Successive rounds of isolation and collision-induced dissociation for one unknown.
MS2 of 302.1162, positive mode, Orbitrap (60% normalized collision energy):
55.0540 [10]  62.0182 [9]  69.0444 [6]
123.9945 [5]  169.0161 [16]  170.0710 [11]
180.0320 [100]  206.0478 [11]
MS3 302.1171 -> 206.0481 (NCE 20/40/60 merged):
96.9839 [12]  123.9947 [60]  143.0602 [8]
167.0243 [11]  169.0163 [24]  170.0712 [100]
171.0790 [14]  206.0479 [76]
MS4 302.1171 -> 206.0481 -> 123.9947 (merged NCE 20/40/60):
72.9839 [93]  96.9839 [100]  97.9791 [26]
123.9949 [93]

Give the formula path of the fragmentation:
C15H17ClN5+ -(C5H8N2)-> C10H9ClN3+ -(C4H6N2)-> C6H3ClN+
Question: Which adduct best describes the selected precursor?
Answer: [M+H]+
Question: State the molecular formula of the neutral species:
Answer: C15H16ClN5
Question: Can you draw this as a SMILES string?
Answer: Cc1nc(N2CCC(n3ccnc3)CC2)c(Cl)cc1C#N
Question: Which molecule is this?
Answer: 5-chloro-6-[4-(1H-imidazol-1-yl)piperidin-1-yl]-2-methylpyridine-3-carbonitrile
